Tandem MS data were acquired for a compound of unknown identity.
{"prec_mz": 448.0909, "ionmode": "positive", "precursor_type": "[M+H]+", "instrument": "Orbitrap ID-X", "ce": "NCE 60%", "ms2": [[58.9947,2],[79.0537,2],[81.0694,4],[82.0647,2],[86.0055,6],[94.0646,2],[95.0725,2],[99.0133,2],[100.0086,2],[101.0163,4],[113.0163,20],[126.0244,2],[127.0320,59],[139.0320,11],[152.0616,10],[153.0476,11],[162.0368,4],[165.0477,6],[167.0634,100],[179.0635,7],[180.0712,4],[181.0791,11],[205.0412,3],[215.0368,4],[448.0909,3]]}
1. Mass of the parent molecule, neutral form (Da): 447.0842
2. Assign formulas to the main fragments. 167.0634 C8H11N2S+; 127.0320 C5H7N2S+; 113.0163 C4H5N2S+
3. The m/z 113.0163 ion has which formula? C4H5N2S+
4. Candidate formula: C21H22ClN3O2S2
5. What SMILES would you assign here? O=S(=O)(NCC1CCCN(c2nccs2)C1)c1cccc(-c2ccc(Cl)cc2)c1
